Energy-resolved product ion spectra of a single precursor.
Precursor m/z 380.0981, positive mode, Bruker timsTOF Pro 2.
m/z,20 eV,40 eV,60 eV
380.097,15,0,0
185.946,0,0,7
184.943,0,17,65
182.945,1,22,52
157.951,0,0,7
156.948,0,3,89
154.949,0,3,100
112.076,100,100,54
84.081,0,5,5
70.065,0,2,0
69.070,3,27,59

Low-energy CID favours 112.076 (C6H10NO+), whereas high-energy CID favours 154.949 (C6H4Br+).
ADDUCT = [M+H]+
FORMULA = C17H22BrN3O2
SMILES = O=C(c1cccc(Br)c1)N1CCN(C(=O)N2CCCCC2)CC1
NAME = 1-(3-bromobenzoyl)-4-(piperidine-1-carbonyl)piperazine
